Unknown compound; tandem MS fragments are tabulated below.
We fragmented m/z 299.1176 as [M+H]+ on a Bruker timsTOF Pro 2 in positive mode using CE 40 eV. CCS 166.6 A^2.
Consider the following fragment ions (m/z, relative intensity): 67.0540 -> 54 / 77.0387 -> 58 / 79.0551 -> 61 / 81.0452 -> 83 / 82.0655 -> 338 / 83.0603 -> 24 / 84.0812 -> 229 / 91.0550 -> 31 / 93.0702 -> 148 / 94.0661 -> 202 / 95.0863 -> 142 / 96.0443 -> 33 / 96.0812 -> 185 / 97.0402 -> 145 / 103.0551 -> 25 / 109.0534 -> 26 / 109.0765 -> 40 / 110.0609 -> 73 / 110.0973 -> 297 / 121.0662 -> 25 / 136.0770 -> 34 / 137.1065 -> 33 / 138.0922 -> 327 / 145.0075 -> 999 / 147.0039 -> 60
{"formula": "C12H18N4O3S", "smiles": "Cn1cc(S(=O)(=O)NC2CCC(=O)NC23CCC3)cn1"}
